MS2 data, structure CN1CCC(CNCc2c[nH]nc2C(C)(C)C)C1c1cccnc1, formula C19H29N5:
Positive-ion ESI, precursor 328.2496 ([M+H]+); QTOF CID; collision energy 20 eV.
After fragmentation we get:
137.1077	44	C8H13N2+
163.1233	8	C10H15N2+
175.1228	2	C11H15N2+
192.1501	100	C11H18N3+
248.1398	17
328.2501	14	C19H30N5+
